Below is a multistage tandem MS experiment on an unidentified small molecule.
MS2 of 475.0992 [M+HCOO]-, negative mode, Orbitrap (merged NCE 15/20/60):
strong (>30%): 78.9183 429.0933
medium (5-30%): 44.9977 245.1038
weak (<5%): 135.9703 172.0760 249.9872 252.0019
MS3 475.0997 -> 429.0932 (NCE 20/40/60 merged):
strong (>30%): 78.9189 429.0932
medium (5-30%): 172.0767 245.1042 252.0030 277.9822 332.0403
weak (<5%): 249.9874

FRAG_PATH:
C21H24BrN4O4- -(CH2O2)-> C20H22BrN4O2-
1. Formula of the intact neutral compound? C20H23BrN4O2
2. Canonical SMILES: O=C(NCc1cnc2n1CCCC2)C1CCCN1C(=O)c1ccc(Br)cc1
